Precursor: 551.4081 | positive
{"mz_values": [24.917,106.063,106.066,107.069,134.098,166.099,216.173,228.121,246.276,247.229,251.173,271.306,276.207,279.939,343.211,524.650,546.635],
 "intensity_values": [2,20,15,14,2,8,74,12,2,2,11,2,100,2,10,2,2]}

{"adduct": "[2M+H]+", "formula": "C16H25N3O", "fragments": "276.207 C16H26N3O+; 216.173 C15H22N+; 166.099 C8H12N3O+; 106.066 C7H8N+", "smiles": "C(N)(=O)NCc1ccc(NCC2CCCCC2C)cc1", "instrument": "Bruker timsTOF Pro 2", "collision_energy": "40 eV", "ccs": "239.3"}
